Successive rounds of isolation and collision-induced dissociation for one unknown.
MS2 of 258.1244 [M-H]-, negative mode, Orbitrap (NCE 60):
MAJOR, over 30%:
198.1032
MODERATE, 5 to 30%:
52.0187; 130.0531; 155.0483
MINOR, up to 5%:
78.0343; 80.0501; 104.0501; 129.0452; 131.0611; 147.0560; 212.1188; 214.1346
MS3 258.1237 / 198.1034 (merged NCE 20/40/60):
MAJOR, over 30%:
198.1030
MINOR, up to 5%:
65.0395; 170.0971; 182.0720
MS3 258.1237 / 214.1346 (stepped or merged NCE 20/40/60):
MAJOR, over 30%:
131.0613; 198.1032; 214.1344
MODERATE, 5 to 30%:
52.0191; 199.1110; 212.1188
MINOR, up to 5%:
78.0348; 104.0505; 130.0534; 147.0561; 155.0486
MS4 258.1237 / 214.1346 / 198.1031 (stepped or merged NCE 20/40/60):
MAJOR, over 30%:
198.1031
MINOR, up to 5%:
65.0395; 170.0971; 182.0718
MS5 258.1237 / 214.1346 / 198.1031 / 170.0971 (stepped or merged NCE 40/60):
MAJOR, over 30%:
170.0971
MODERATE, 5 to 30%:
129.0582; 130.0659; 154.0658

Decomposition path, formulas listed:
C14H16N3O2-, minus C2H4O2 gives C12H12N3-
C14H16N3O2-, minus CO2 gives C13H16N3-, minus CH4 gives C12H12N3-, minus N2 gives C12H12N-
1. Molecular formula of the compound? C14H17N3O2
2. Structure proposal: c1cncc(Cn2nc(C(=O)O)cc2C(C)(C)C)c1
